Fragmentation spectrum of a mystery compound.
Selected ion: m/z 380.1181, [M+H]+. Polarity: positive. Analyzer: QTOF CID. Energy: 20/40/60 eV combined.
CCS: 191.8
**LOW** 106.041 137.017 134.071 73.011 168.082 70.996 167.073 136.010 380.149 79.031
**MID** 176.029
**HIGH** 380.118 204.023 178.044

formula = C19H17N5O2S
smiles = Cc1nc(-c2ncccn2)sc1C(=O)Nc1ccc2c(c1)CCCC(=O)N2
